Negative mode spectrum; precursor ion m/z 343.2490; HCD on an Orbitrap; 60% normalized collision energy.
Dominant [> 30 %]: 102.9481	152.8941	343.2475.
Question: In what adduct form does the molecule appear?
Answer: [M-H]-
Question: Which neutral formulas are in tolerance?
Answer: C19H36O5 (0.0 ppm), C13H29FN10 (+0.6 ppm), C20H40S2 (-2.5 ppm), C10H30F2N10O (-2.7 ppm), C20H32N4O (-3.9 ppm); 7 CHNOPSFCl formulas within 5 ppm
Question: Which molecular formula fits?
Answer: C19H36O5
